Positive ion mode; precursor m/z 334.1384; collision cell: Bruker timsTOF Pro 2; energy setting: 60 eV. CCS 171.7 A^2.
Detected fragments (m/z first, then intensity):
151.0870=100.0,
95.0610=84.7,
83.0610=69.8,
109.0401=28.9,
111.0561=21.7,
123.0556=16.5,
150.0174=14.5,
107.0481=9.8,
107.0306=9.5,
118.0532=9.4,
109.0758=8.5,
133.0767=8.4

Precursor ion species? [M+H]+
Monoisotopic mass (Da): 333.1300
PRECURSOR_FORMULA: C14H19F3N3O3+
Propose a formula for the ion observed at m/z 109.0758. C6H9N2+
Which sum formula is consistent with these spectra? C14H18F3N3O3
How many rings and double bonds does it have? 6
Which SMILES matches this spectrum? COC1(C(F)(F)F)CN(C(=O)C2CCOC2c2ccnn2C)C1
